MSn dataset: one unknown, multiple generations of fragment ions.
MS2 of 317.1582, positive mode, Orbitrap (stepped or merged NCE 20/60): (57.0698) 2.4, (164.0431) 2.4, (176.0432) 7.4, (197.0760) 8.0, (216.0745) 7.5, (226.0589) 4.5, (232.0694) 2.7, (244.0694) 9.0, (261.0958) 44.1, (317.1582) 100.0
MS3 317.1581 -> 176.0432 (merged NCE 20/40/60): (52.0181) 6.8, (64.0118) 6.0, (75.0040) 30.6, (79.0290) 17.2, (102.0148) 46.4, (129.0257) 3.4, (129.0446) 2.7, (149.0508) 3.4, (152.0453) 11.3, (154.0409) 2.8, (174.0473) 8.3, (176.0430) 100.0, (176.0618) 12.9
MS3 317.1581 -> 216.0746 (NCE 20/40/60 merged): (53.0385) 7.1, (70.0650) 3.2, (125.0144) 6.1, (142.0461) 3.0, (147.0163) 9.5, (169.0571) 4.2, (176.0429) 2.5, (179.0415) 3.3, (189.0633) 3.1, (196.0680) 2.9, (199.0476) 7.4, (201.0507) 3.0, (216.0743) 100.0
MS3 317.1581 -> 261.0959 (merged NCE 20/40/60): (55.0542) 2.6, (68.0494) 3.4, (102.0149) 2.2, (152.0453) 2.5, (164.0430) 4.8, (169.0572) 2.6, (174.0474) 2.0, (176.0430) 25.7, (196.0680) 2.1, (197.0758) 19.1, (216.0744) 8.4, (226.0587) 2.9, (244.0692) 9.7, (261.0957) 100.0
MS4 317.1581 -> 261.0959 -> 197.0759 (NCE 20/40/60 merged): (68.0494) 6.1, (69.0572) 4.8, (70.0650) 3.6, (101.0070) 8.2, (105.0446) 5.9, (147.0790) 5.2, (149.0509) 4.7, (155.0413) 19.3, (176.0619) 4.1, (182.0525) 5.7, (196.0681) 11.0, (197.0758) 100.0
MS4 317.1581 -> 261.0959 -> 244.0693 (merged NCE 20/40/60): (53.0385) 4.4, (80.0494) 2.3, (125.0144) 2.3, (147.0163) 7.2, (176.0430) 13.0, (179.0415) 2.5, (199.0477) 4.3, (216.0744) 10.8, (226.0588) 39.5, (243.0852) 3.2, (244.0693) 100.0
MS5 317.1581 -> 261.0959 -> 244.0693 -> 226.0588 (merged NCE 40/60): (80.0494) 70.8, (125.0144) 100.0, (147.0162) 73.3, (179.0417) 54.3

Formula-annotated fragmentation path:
C14H20F3N4O+ -(C8H15NO)-> C6H5F3N3+
C14H20F3N4O+ -(C5H11NO)-> C9H9F3N3+
C14H20F3N4O+ -(C4H8)-> C10H12F3N4O+ -(CH3FNO)-> C9H9F2N3+
C14H20F3N4O+ -(C4H8)-> C10H12F3N4O+ -(H3N)-> C10H9F3N3O+ -(H2O)-> C10H7F3N3+
Adduct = [M+H]+
Formula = C14H19F3N4O
Name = N-tert-butyl-1-[6-(trifluoromethyl)pyrimidin-4-yl]pyrrolidine-3-carboxamide
Smiles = CC(C)(C)NC(=O)C1CCN(c2cc(C(F)(F)F)ncn2)C1
